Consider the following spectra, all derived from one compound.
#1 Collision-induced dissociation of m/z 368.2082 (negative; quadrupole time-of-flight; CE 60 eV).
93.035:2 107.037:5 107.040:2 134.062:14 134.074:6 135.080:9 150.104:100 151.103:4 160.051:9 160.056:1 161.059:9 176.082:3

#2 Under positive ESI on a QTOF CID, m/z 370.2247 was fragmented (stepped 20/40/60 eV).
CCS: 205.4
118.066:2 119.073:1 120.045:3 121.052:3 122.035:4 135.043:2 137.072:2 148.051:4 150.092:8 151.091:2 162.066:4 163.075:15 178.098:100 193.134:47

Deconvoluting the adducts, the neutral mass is 369.2155 from 368.2082 as [M-H]-, 369.2174 from 370.2247 as [M+H]+.
1. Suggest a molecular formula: C20H27N5O2
2. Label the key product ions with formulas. from the [M-H]- precursor, 160.051 C8H6N3O-; 150.104 C8H12N3-; 135.080 C9H11O-; 134.074 C7H8N3-; 134.062 C8H8NO-
3. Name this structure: N-(2-tert-butylpyrimidin-5-yl)-4-(2-methoxyphenyl)piperazine-1-carboxamide
4. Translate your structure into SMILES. COc1ccccc1N1CCN(C(=O)Nc2cnc(C(C)(C)C)nc2)CC1
